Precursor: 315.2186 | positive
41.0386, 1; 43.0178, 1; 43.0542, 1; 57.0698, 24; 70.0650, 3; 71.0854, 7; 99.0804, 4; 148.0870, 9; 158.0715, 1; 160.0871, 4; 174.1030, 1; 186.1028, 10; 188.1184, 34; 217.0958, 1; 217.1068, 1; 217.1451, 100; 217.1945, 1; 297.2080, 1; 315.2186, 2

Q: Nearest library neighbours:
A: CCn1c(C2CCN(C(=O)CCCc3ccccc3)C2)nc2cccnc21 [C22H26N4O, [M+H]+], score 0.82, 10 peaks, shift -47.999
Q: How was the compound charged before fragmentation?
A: [M+H]+
Q: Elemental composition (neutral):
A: C18H26N4O
Q: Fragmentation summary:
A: 217.1451 C12H17N4+, 188.1184 C11H14N3+, 57.0698 C4H9+
Q: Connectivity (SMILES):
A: CCn1c(C2CCN(C(=O)CC(C)(C)C)C2)nc2cccnc21
Q: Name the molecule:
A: 1-(3-{3-ETHYL-3H-IMIDAZO[4,5-B]PYRIDIN-2-YL}PYRROLIDIN-1-YL)-3,3-DIMETHYLBUTAN-1-ONE
Q: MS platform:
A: Orbitrap ID-X
Q: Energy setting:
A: NCE 45
